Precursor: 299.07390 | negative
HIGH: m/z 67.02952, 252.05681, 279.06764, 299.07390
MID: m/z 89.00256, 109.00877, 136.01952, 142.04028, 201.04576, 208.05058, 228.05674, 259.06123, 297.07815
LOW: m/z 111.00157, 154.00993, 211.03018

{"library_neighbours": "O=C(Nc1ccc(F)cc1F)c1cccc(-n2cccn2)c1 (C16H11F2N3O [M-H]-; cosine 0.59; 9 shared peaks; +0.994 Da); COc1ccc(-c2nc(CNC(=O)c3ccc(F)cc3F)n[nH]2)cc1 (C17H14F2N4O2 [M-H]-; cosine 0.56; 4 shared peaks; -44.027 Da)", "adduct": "[M-H]-", "formula": "C15H10F2N4O", "precursor_ion": "C15H9F2N4O-", "fragments": "279.06764 C15H8FN4O-; 259.06123 C15H7N4O-; 142.04028 C8H4N3-; 89.00256 C6HO-; 67.02952 C3H3N2-", "smiles": "O=C(Nc1cc(F)ccc1F)c1ccc(-n2cccn2)nc1", "name": "N-(2,5-difluorophenyl)-6-(1H-pyrazol-1-yl)nicotinamide", "instrument": "Orbitrap ID-X", "collision_energy": "stepped or merged NCE 20/30/60"}
